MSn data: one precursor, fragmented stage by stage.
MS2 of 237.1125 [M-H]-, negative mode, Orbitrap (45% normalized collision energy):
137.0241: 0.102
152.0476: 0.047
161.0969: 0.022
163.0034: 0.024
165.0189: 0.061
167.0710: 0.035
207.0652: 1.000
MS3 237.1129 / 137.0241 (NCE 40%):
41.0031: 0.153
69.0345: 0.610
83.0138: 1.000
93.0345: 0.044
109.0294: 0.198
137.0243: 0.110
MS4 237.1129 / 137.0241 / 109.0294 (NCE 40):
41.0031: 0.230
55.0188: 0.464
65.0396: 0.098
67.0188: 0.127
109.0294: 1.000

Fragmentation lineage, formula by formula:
C13H17O4-, minus C6H12O gives C7H5O3-, minus CO gives C6H5O2-
Formula: C13H18O4
Name: Deoxyphomalone
Smiles: CCCC(=O)c1c(OC)cc(O)c(CC)c1O
